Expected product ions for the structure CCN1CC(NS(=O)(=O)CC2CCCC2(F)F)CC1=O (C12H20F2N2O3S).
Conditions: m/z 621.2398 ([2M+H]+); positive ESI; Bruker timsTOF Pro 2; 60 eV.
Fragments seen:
m/z 112.0763 intensiteit 100 [C6H10NO+]
m/z 175.0550 intensiteit 59
m/z 129.1025 intensiteit 58 [C6H13N2O+]
m/z 99.0615 intensiteit 35 [C6H8F+]
m/z 84.0452 intensiteit 13 [C4H6NO+]
m/z 79.0552 intensiteit 7
m/z 87.0927 intensiteit 3 [C4H11N2+]
CCS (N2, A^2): 227.3
